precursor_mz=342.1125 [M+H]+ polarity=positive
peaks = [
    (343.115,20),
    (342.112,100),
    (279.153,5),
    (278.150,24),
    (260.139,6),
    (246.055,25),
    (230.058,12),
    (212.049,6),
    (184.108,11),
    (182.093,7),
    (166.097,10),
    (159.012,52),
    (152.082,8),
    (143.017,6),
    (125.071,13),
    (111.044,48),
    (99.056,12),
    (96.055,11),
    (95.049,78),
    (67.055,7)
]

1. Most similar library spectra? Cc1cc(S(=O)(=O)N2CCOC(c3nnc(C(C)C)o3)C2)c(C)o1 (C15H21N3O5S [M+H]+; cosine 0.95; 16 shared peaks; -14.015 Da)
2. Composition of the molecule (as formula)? C14H19N3O5S
3. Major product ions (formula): 246.055 C8H12N3O4S+; 230.058 C8H12N3O3S+; 184.108 C8H14N3O2+; 166.097 C8H12N3O+; 159.012 C6H7O3S+; 125.071 C6H9N2O+; 99.056 C4H7N2O+; 95.049 C6H7O+
4. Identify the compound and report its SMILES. CCc1nnc(C2CN(S(=O)(=O)c3cc(C)oc3C)CCO2)o1
5. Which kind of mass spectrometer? Bruker timsTOF Pro 2
6. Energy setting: 20/40/60 eV combined
7. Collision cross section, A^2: 175.0
